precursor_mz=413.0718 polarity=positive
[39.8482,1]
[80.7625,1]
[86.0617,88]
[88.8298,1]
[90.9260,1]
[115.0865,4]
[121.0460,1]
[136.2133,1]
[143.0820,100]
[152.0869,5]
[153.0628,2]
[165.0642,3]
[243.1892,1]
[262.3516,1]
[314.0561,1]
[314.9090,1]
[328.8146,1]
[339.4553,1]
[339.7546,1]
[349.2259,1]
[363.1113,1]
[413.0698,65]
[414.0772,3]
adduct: [M+Na]+
formula: C14H14ClF3N6O2
name: 1-({1-[4-chloro-2-(trifluoromethyl)phenyl]-1H-1,2,3,4-tetrazol-5-yl}methyl)-4-hydroxypyrrolidine-2-carboxamide
smiles: NC(=O)C1CC(O)CN1Cc1nnnn1-c1ccc(Cl)cc1C(F)(F)F
instrument: Bruker timsTOF Pro 2
collision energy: stepped 20/40/60 eV
ccs: 188.1
